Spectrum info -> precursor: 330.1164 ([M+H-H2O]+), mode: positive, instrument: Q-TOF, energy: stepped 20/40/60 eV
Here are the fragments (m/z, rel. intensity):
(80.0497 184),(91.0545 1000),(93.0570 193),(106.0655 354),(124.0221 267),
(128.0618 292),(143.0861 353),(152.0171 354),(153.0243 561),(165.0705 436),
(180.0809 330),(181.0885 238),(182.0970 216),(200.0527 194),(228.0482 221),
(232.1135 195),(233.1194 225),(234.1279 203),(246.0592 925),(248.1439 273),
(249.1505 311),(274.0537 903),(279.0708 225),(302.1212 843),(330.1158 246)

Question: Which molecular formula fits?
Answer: C18H21NO4S
Question: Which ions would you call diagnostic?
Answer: 91.0545 = benzyl/tropylium
Question: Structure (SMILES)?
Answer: CC(C)(C)c1ccccc1S(=O)(=O)Nc1cccc(CC(=O)O)c1
Question: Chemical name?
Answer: 2-[3-(2-tert-butylbenzenesulfonamido)phenyl]acetic acid
